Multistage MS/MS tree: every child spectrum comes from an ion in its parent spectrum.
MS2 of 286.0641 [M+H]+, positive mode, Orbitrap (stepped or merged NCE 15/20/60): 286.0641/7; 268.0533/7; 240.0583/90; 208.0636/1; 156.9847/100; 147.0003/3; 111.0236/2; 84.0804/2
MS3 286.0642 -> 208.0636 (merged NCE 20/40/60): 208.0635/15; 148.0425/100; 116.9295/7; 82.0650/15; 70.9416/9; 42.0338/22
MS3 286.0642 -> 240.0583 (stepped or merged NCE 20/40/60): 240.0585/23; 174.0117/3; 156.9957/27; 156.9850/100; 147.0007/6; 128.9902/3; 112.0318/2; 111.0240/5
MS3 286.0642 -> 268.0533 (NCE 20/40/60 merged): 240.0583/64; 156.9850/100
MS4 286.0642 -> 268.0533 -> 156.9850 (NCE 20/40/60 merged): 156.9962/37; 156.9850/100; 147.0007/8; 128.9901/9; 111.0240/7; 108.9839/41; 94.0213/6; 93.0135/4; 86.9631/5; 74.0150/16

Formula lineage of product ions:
C13H14ClFNO3+ -(CH2O2)-> C12H12ClFNO+
C13H14ClFNO3+ -(H2O)-> C13H12ClFNO2+ -(C6H9NO)-> C7H3ClFO+
Q: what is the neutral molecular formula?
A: C13H13ClFNO3
Q: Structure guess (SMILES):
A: O=C(NC1(C(=O)O)CCCC1)c1cc(Cl)ccc1F
